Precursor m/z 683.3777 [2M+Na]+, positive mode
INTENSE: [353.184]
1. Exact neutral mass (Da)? 330.1943
2. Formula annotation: C19H26N2O3
3. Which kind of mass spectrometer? Bruker timsTOF Pro 2
4. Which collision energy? stepped 20/40/60 eV
5. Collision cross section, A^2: 274.5
